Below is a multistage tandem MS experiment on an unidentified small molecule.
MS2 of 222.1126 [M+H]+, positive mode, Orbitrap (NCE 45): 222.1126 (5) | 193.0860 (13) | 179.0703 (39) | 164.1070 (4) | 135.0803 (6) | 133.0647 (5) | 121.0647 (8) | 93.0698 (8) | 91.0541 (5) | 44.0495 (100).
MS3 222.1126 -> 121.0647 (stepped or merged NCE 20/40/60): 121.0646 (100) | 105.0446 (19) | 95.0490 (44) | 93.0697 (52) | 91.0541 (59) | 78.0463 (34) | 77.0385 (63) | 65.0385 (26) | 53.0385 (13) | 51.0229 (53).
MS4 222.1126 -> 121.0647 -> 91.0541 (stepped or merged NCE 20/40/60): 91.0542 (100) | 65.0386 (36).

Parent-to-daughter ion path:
C12H16NO3+ -(C4H7NO2)-> C8H9O+ -(CH2O)-> C7H7+
1. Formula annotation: C12H15NO3
2. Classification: Organoheterocyclic compounds / Tetrahydroisoquinolines
3. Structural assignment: COc1c2c(cc3c1OCO3)CCN(C)C2
4. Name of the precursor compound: Hydrocotarnine
